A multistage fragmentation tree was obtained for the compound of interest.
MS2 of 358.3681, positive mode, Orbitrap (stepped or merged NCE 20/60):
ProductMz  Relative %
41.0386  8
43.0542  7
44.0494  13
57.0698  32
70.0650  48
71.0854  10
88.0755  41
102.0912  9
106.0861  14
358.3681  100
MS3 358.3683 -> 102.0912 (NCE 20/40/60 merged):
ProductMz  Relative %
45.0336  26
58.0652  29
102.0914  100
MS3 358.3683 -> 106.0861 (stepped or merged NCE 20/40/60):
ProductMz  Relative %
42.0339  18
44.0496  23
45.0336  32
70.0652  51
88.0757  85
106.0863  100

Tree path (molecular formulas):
C22H48NO2+ -(C17H36O)-> C5H12NO+
C22H48NO2+ -(C18H36)-> C4H12NO2+
{"adduct": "[M+H]+", "formula": "C22H47NO2", "class": "Organic nitrogen compounds > Organonitrogen compounds > Amines", "smiles": "CCCCCCCCCCCCCCCCCCN(CCO)CCO", "name": "Stearyldiethanolamine"}
